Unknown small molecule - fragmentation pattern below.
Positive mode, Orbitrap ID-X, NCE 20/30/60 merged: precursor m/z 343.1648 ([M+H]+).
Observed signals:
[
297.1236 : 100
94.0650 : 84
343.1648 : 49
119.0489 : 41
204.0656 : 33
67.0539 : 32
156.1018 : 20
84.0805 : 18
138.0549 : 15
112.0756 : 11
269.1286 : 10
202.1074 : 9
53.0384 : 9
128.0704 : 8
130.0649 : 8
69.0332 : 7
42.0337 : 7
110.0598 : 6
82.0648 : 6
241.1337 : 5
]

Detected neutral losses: C2H6O (ethanol) to 297.1236. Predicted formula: C19H22N2O4. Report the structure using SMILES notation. O(CC)C(=O)C1CCCN(C(=O)c2cc(-c3ccc(C)cc3)on2)C1. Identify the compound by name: ethyl 1-[5-(4-methylphenyl)-1,2-oxazole-3-carbonyl]piperidine-3-carboxylate.
